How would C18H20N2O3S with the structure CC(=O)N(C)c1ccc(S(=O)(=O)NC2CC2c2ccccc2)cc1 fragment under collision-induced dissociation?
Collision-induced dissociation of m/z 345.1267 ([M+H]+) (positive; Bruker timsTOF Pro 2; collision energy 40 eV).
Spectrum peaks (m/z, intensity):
abundant | 122.0608 148.0765 149.0842
less abundant | 105.0705 106.0656 107.0729 115.0540 117.0706 132.0813 154.0330
low abundance | 77.0391 79.0545 91.0542 134.0609
